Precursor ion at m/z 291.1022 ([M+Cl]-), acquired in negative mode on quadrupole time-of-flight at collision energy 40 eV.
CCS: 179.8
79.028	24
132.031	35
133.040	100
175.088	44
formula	C14H16N4O
fragments	175.088 C10H11N2O-; 133.040 C7H5N2O-; 79.028 C4H3N2-
name	N-[2-(propylamino)phenyl]pyridazine-4-carboxamide
smiles	CCCNc1ccccc1NC(=O)c1ccnnc1
